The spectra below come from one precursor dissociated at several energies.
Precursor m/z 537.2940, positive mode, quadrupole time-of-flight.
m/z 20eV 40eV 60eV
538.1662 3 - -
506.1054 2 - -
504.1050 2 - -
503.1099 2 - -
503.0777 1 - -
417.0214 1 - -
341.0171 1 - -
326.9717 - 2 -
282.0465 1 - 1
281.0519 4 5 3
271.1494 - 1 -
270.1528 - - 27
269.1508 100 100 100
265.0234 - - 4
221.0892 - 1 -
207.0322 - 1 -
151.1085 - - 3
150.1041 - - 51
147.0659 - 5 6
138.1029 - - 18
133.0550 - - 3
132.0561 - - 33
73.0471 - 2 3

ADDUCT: [2M+H]+
FORMULA: C14H16N6
NAME: 6-[({3-methyl-5H,6H,7H,8H-[1,2,4]triazolo[4,3-a]pyridin-6-yl}methyl)amino]pyridine-3-carbonitrile
SMILES: Cc1nnc2n1CC(CNc1ccc(C#N)cn1)CC2
